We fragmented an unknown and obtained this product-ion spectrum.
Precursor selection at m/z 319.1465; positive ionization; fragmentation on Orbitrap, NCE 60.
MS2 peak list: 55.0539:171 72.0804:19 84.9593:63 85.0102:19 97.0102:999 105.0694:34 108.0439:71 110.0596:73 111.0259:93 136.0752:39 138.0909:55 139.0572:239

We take [M+H]+, so the intact neutral weighs 319.1465 - 1.0073 = 318.1392 Da.
The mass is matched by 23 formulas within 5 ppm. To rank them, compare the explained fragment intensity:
C10H19FN8OS +1.8 ppm, 97%
C17H22N2O2S -3.1 ppm, 97%
C12H23ClN6S -0.4 ppm, 84%
C15H21F3N2S +4.6 ppm, 84%
Tied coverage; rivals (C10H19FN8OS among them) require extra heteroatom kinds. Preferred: C17H22N2O2S, -3.1 ppm, RDBE 8.
Sub-formulas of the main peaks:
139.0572 C8H11S+, loss of C9H12N2O2
111.0259 C6H7S+, loss of C11H16N2O2
110.0596 C6H8NO+, loss of C11H15NOS
108.0439 C6H6NO+, loss of C11H17NOS
55.0539 C4H7+, loss of C13H16N2O2S
Parts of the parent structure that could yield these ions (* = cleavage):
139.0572 *CC(C)(C)c1ccsc1
110.0596 *Nc1ccc(O*)cc1
108.0439 *Nc1ccc(O*)cc1
55.0539 *CC(*)(C)C
The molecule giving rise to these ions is CCOc1ccc(NC(=O)NCC(C)(C)c2ccsc2)cc1 (C17H22N2O2S).
